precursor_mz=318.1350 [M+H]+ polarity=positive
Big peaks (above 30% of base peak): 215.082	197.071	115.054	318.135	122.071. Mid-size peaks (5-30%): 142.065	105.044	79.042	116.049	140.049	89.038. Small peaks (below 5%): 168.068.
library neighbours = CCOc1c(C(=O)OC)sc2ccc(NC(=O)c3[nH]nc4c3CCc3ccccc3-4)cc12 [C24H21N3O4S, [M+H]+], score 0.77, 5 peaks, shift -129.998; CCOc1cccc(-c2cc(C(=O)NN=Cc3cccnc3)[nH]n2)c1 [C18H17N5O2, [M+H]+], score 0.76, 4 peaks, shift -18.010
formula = C18H15N5O
groups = amide; benzene ring; pyridine; pyrazole
smiles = O=C(NN=Cc1cccnc1)c1[nH]nc2c1CCc1ccccc1-2
instrument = Orbitrap ID-X, MSn scans merged into one pseudo-MS2
collision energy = NCE 20/30/40/60 merged
